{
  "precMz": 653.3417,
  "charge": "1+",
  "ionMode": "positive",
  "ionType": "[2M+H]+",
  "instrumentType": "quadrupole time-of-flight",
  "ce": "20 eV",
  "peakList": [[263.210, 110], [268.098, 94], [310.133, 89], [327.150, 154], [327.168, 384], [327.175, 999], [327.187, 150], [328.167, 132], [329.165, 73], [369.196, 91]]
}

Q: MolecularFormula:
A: C16H26N2O3S
Q: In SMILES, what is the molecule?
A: CC(C)NS(=O)(=O)Cc1ccccc1CNC(=O)C(C)(C)C
